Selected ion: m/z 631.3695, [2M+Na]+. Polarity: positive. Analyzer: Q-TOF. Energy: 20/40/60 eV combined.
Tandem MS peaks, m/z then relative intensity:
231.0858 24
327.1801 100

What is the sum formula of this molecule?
C16H24N4O2
Major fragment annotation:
327.1801 C16H24N4NaO2+; 231.0858 C9H12N4NaO2+
Deduced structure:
C1CC1C1N(C(=O)c2cn(C3CCOCC3)nn2)CC1(C)C
